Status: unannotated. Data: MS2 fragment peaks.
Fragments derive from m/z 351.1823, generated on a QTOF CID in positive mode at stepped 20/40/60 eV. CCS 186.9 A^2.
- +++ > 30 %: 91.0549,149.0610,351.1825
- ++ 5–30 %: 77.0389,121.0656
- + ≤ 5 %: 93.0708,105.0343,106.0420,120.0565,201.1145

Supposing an [M+H]+ ion, M works out to 351.1823 - 1.0073 = 350.1750 Da.
Mass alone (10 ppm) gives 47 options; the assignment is C20H22N4O2, error +2.1 ppm, RDBE 12.
Explained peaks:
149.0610 C9H9O2+, loss of C11H14N4
121.0656 C8H9O+, loss of C12H14N4O
91.0549 C7H7+, loss of C13H16N4O2
77.0389 C6H5+, loss of C14H18N4O2; phenyl
Fragments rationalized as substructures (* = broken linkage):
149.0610 *C(=O)c1ccc(C)c(OC)c1
121.0656 *c1ccc(C)c(OC)c1
91.0549 *c1ccc(C)c(*)c1
Final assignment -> 1-(3-methoxy-4-methylbenzoyl)-4-{[1,2,4]triazolo[4,3-a]pyridin-3-yl}piperidine, C20H22N4O2, COc1cc(C(=O)N2CCC(c3nnc4ccccn34)CC2)ccc1C
